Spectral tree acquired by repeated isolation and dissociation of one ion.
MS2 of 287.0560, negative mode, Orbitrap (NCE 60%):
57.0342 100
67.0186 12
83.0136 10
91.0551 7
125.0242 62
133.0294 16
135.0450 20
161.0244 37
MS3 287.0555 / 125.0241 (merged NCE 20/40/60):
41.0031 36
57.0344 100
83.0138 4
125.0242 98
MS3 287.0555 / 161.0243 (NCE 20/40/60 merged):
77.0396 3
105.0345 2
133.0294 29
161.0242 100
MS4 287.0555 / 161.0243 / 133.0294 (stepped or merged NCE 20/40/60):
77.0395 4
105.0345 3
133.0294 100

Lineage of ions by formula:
C15H11O6-, minus C9H6O3 gives C6H5O3-
C15H11O6-, minus C6H6O3 gives C9H5O3-, minus CO gives C8H5O2-
adduct	[M-H]-
formula	C15H12O6
np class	Shikimates and Phenylpropanoids > Flavonoids
name	4H-1-Benzopyran-4-one, 2-(2,6-dihydroxyphenyl)-2,3-dihydro-5,7-dihydroxy-, (2S)-
smiles	O=C1CC(c2c(O)cccc2O)Oc2cc(O)cc(O)c21
reported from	Scutellaria baicalensis
